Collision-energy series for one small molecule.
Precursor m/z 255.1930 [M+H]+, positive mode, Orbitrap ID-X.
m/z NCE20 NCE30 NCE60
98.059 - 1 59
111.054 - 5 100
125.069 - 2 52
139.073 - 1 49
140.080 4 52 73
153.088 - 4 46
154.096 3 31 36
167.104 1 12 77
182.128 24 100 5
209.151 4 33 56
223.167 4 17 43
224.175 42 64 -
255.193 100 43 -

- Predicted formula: C11H22N6O
- Structure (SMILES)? c1(NCCC)nc(NCCC)nc(N(C)OC)n1
